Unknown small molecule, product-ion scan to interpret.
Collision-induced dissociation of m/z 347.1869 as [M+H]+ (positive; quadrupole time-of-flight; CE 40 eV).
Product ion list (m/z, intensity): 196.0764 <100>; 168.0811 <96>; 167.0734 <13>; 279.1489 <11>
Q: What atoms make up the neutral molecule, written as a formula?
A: C21H22N4O
Q: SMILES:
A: O=C(c1cc(C2CC2)nc2ccccc12)N1CCCC(n2ccnc2)C1
